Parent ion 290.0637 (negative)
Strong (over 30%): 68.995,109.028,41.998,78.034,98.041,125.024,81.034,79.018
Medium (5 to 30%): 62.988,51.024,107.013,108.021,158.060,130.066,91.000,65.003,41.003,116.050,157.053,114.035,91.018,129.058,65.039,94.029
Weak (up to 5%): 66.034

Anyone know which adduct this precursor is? [M-H]-
Elemental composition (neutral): C12H12F3NO4
Which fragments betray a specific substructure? 41.998 = cyanate
In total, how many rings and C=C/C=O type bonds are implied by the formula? 6
Substructures: carboxylic acid, amide, pyrrolidine, furan, trifluoromethyl
Can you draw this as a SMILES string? Cc1ccc(C(=O)N2CCC(C(=O)O)(C(F)(F)F)C2)o1
Instrument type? Orbitrap ID-X
CE: 60% (normalized)
